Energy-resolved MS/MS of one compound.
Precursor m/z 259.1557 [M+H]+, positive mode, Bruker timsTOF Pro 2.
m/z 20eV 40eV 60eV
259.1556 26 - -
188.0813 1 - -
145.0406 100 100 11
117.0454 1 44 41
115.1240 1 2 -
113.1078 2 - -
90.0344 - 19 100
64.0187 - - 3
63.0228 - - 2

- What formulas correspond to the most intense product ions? 145.0406 C8H5N2O+, 117.0454 C7H5N2+
- Molecular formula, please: C14H18N4O
- Identify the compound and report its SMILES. CC1CN(C)CCN1C(=O)c1cccc2cn[nH]c12
